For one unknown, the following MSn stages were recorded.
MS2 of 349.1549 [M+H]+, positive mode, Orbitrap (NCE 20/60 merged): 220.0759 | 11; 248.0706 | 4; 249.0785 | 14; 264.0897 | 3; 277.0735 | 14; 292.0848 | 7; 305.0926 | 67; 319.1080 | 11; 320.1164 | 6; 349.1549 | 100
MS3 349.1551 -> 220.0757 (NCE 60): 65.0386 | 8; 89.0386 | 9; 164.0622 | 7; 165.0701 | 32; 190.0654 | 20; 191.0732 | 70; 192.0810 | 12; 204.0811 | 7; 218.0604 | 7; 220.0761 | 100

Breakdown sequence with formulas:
C21H21N2O3+ -(C6H11NO2)-> C15H10NO+
Q: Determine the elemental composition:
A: C21H20N2O3
Q: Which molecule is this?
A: EMI56
Q: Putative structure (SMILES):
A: CCN(CC)c1cc2oc(=O)c(-c3nc4ccccc4o3)cc2cc1C
